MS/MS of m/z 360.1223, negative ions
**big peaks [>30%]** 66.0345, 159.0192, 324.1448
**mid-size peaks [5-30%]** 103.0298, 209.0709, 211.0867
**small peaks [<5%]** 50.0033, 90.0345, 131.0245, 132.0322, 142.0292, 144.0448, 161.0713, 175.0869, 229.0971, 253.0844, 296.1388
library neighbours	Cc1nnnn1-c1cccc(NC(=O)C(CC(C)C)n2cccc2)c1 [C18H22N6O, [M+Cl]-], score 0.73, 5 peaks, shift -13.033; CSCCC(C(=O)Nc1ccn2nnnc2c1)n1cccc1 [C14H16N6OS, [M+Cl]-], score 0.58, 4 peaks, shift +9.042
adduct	[M+Cl]-
formula	C17H19N5O2
fragments	324.1448 C17H18N5O2-; 66.0345 C4H4N-
groups	amide; benzene ring
smiles	CC(C)n1nnc2ccc(NC(=O)CCn3cccc3)cc2c1=O
instrument	Orbitrap ID-X, MSn scans merged into one pseudo-MS2
collision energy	merged NCE 15/20/40/60
